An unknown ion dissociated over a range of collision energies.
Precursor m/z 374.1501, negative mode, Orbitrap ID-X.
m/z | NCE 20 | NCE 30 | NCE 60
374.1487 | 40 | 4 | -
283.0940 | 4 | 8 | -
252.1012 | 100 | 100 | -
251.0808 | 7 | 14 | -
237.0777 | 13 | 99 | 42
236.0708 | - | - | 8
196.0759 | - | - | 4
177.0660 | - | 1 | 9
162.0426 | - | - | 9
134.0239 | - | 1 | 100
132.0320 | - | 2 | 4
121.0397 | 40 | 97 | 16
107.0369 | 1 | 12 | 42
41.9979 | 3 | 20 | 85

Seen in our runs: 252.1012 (C16H14NO2-) tops the low-energy scan, 134.0239 (C7H4NO2-) tops the high-energy scan.
Which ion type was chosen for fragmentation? [M-H]-. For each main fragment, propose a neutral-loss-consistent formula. 252.1012 C16H14NO2-, 251.0808 C15H11N2O2-, 237.0777 C15H11NO2-, 134.0239 C7H4NO2-, 121.0397 C6H5N2O-, 107.0369 C6H5NO-, 41.9979 CNO-. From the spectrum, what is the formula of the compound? C22H21N3O3. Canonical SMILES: COc1ccc(NC(=O)C(Cc2ccccc2)NC(=O)c2cccnc2)cc1.
